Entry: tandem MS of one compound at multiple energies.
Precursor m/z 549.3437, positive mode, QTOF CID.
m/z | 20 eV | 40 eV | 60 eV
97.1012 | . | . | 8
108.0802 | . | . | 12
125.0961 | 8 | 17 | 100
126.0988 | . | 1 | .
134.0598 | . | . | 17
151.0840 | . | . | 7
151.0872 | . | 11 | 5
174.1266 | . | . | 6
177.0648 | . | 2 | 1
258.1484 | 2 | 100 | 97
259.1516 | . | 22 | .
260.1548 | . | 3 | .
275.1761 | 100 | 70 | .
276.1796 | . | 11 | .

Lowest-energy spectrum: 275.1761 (C16H23N2O2+) on top. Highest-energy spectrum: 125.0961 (C8H13O+) on top.
ADDUCT	[2M+H]+
FRAGMENTS	275.1761 C16H23N2O2+, 258.1484 C16H20NO2+, 151.0872 C8H11N2O+, 134.0598 C8H8NO+, 125.0961 C8H13O+, 108.0802 C7H10N+
FORMULA	C16H22N2O2
SMILES	Cc1ccc(C(N)=O)cc1NC(=O)C1C(C)(C)C1(C)C
NAME	4-methyl-3-(2,2,3,3-tetramethylcyclopropaneamido)benzamide
